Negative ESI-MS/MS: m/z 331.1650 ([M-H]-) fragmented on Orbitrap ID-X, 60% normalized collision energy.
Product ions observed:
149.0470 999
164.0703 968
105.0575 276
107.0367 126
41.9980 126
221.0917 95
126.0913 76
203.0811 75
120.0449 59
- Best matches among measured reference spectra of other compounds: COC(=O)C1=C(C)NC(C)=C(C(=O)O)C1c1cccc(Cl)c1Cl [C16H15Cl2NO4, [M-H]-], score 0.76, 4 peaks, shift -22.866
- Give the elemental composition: C18H24N2O4
- Identify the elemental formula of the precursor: C18H23N2O4-
- Interpreted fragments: 164.0703 C9H10NO2-; 149.0470 C8H7NO2-; 105.0575 C7H7N-
- What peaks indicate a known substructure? 41.9980 = cyanate
- Which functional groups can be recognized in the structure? ester, amide, methoxy, benzene ring
- Give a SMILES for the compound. COC(=O)c1ccc(NC(=O)CNC(=O)C2CCCCC2)c(C)c1
